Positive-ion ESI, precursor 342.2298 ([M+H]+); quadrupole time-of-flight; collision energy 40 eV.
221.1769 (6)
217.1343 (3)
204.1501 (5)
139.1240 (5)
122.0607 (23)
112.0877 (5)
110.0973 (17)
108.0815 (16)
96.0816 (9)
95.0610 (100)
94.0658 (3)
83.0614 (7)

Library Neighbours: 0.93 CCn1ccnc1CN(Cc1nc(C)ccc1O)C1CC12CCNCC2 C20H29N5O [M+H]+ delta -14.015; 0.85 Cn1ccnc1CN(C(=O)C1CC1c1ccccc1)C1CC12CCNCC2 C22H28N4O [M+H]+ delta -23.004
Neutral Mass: 341.2216
Candidate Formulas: C17H32N3O2P (-2.0 ppm), C19H27N5O (+2.8 ppm), C13H29F2N5O3 (-3.9 ppm), C14H33FN3O3P (-5.4 ppm), C16H31N5OS (-7.1 ppm); 17 CHNOPSFCl formulas within 10 ppm
Formula: C19H27N5O
Fragments: 122.0607 C7H8NO+; 110.0973 C7H12N+; 95.0610 C5H7N2+
Name: 2-[({6-azaspiro[2.5]octan-1-yl}[(1-methyl-1H-imidazol-2-yl)methyl]amino)methyl]-6-methylpyridin-3-ol
Smiles: Cc1ccc(O)c(CN(Cc2nccn2C)C2CC23CCNCC3)n1
